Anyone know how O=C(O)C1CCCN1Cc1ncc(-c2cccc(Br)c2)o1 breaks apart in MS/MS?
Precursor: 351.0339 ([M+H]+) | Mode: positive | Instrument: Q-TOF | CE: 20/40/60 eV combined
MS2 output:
- dominant (above 30% of base peak): 235.9711, 180.9655, 128.0715
- intermediate (5-30%): 102.0468, 351.0342, 100.0764, 305.0291
- minor (below 5%): 154.9498, 182.9450, 70.0656
